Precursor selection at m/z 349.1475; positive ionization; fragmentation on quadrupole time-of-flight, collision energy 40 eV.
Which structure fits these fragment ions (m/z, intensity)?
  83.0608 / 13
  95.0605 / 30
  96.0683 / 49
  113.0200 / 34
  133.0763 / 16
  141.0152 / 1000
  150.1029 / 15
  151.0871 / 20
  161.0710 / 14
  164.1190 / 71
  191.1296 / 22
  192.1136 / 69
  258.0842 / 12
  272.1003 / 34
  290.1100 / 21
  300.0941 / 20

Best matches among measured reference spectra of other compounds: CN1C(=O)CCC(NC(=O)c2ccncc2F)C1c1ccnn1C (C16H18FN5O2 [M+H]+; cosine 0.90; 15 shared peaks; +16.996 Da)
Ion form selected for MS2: [M+H]+
Candidate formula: C17H18F2N4O2
Functional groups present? amide; lactam; benzene ring; pyrazole; aryl fluoride
Q: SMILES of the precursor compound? CN1C(=O)CCC(NC(=O)c2c(F)cccc2F)C1c1ccnn1C
